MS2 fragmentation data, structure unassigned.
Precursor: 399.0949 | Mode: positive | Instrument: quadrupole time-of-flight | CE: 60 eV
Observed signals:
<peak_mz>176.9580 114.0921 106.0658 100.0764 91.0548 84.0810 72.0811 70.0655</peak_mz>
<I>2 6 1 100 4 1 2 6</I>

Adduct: [M+H]+
Formula: C18H20ClFN2O3S
Smiles: O=S(=O)(c1ccc(F)c(Cl)c1)N(CCN1CCOCC1)c1ccccc1
